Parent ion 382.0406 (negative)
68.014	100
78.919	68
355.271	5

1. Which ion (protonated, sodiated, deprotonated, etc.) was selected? [M+HCOO]-
2. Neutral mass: 337.0426
3. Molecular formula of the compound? C14H16BrN3O2
4. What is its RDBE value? 8
5. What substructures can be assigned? urea; benzene ring; aryl bromide
6. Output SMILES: CC(Cc1ccc(Br)cc1)NC(=O)NCc1ccon1
7. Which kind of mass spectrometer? Bruker timsTOF Pro 2
8. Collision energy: 40 eV
9. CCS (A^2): 179.9
